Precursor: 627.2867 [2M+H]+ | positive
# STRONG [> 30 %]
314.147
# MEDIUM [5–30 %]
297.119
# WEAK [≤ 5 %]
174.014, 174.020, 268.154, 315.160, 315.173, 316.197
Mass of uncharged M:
313.1402
Which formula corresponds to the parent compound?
C15H18F3N3O
Peak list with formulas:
314.147 C15H19F3N3O+
Please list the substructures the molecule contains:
amide; secondary amine; pyridine; piperidine; pyrrolidine; trifluoromethyl
Structure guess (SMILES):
O=C(c1cnccc1C(F)(F)F)N1CCC2(CCCNC2)C1
Instrument:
Bruker timsTOF Pro 2
Energy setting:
20/40/60 eV combined
CCS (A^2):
234.7
